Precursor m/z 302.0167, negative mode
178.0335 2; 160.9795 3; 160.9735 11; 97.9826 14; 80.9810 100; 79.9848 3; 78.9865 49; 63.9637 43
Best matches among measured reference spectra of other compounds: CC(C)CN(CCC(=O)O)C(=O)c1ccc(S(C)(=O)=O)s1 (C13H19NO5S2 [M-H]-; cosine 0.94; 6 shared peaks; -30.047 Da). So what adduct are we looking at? [M-H]-. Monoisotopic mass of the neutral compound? 303.0235. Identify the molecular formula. C11H13NO5S2. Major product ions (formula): 160.9735 C5H5O2S2-, 80.9810 C4HS-, 78.9865 CH3O2S-, 63.9637 O2S-. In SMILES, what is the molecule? CS(=O)(=O)c1ccc(C(=O)NCC2(C(=O)O)CC2)s1. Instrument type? Bruker timsTOF Pro 2. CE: 60 eV. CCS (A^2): 170.6.
